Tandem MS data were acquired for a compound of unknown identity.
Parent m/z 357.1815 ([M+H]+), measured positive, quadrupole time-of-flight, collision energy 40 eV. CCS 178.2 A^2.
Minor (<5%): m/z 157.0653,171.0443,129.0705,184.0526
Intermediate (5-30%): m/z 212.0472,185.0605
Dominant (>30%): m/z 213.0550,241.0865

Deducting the [M+H]+ adduct from the precursor gives 357.1815 - 1.0073 = 356.1742 Da.
61 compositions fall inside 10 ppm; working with C20H24N2O4 (+1.7 ppm; RDBE 10).
Main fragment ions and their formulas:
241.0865 C15H13O3+, loss of C5H12N2O
213.0550 C13H9O3+, loss of C7H16N2O
185.0605 C12H9O2+, loss of C8H16N2O2
Structural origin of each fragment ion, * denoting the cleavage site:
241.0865 *C(=O)c1ccccc1Oc1ccccc1OCC
213.0550 *Oc1ccccc1Oc1ccccc1C(*)=O
185.0605 *Oc1ccccc1Oc1ccccc1*
Correct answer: O1CCN(C(=O)c2ccccc2Oc2ccccc2OCC)CC1CN with formula C20H24N2O4
